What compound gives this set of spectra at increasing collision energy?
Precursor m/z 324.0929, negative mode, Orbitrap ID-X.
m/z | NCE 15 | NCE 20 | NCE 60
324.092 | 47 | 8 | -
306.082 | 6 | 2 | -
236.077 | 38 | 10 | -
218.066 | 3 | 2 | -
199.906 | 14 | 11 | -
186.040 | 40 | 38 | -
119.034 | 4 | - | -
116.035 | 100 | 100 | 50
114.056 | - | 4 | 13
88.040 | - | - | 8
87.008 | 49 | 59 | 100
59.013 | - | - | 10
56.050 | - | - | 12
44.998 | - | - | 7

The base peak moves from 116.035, C4H6NO3-, at the lowest energy to 87.008, C3H3O3-, at the highest.
Adduct: [M-H]-
Fragments: 236.077 C8H14NO7-, 186.040 C7H8NO5-, 116.035 C4H6NO3-, 114.056 C5H8NO2-, 87.008 C3H3O3-, 59.013 C2H3O2-, 56.050 C3H6N-
Formula: C11H19NO10
Class: Organooxygen compounds / Carbohydrates and carbohydrate conjugates
Smiles: O=C(CO)NC1C(O)CC(O)(C(=O)O)OC1C(O)C(O)CO
Name: 3,5-Dideoxy-5-((Hydroxyacetyl)amino)-D-glycero-D-galacto-2-nonulosonic Acid
